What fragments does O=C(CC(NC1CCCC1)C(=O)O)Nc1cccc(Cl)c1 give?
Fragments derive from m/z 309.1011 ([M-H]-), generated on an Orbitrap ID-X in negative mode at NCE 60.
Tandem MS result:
abundant (over 30%): m/z 180.021 [C9H7ClNO-] 126.011 [C6H5ClN-]
less abundant (5 to 30%): m/z 144.045 [C9H6NO-] 110.097 [C7H12N-] 71.013 [C3H3O2-]
low abundance (up to 5%): m/z 178.006 [C9H5ClNO-] 151.990 [C7H3ClNO-] 140.071 [C7H10NO2-] 138.092 [C8H12NO-] 41.998 [CNO-] 41.003 [C2HO-]
